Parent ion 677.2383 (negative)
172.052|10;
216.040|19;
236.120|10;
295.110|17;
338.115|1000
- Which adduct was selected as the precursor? [2M-H]-
- What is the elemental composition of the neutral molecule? C18H17N3O4
- Structure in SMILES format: Cc1ccc(C)c(OCC(=O)Nc2cccc(-c3noc(=O)[nH]3)c2)c1
- Instrument: Bruker timsTOF Pro 2
- Which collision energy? 40 eV
- Collision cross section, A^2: 263.8
